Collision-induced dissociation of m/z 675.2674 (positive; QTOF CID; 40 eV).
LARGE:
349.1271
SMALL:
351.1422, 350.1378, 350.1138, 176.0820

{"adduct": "[2M+Na]+", "formula": "C17H18N4O3", "rdbe": "11", "smiles": "O=C(O)Cc1ccccc1NC(=O)c1ccc(N2CCCC2)nn1"}
